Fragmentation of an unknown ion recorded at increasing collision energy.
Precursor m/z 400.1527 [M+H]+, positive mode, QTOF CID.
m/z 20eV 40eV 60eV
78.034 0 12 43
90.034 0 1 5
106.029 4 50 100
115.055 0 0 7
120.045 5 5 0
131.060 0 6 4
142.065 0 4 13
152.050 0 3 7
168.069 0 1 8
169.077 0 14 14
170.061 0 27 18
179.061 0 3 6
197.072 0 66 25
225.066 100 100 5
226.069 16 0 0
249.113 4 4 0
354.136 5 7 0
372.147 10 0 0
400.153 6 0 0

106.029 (C6H4NO+) becomes the base peak at high energy, while 225.066 (C13H9N2O2+) holds that role at low energy.
Deduce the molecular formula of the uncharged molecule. C21H17N7O2. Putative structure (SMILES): Cc1nnnn1-c1cccc(NC(=O)c2cccc(NC(=O)c3cccnc3)c2)c1.
